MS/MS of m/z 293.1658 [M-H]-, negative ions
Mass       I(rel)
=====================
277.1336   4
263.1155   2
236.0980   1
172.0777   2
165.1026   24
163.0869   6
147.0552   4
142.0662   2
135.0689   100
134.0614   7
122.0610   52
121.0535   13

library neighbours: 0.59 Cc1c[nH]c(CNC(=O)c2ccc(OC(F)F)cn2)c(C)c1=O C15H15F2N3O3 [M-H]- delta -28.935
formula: C19H22N2O
precursor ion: C19H21N2O-
smiles: C#CCC(NCc1ncc(C)c(OC)c1C)c1ccccc1
instrument: Bruker timsTOF Pro 2
collision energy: 40 eV
ccs: 197.6
